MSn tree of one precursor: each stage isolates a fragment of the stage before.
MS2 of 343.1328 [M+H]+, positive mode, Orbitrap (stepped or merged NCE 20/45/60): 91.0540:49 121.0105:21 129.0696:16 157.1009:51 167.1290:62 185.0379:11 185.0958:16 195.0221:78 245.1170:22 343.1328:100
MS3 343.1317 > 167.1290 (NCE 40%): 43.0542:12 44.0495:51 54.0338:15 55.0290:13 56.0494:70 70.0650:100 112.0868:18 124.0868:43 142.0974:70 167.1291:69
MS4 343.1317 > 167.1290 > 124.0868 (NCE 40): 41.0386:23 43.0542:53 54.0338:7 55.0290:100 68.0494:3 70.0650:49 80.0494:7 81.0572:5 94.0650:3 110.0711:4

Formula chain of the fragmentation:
C16H19N6OS+ -(C8H4N2OS)-> C8H15N4+ -(C2H5N)-> C6H10N3+
{"formula": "C16H18N6OS", "smiles": "c1csc(-c2cc(C(=O)N3CCn4c(nnc4C(C)C)C3)n[nH]2)c1", "name": "5-[3-(PROPAN-2-YL)-5H,6H,7H,8H-[1,2,4]TRIAZOLO[4,3-A]PYRAZINE-7-CARBONYL]-3-(THIOPHEN-2-YL)-1H-PYRAZOLE"}
